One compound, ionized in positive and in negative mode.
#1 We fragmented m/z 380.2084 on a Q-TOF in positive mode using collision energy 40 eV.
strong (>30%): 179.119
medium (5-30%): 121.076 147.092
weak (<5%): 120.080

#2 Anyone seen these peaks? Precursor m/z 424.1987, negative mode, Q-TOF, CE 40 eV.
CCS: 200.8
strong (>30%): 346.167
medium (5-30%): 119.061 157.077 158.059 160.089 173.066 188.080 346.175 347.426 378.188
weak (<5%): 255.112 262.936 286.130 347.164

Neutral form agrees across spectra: 379.2011 from 380.2084 as [M+H]+; 379.2005 from 424.1987 as [M+HCOO]-.
Q: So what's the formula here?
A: C21H25N5O2
Q: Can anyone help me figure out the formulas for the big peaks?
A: from the [M+HCOO]- precursor, 346.167 C20H20N5O-, 286.130 C14H16N5O2-, 160.089 C9H10N3-, 157.077 C10H9N2-, 119.061 C7H7N2-
Q: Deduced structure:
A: COCCn1cc2c(n1)C(NC(=O)c1cnn(Cc3ccccc3)c1)CCC2
